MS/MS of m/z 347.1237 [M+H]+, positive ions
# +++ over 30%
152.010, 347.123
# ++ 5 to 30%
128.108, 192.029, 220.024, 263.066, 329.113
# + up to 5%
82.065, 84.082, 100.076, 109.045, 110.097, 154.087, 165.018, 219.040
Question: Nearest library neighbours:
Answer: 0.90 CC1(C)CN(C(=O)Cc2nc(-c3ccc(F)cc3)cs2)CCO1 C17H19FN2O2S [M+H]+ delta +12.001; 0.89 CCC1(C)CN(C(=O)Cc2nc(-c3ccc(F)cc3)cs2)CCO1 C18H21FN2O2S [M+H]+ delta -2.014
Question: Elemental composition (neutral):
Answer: C18H19FN2O2S
Question: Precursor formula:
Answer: C18H20FN2O2S+
Question: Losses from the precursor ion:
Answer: H2O (water) to 329.113
Question: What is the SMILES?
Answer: O=C(Cc1nc(-c2ccc(F)cc2)cs1)N1CCOC2(CCC2)C1
Question: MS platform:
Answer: Bruker timsTOF Pro 2
Question: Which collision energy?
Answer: stepped 20/40/60 eV
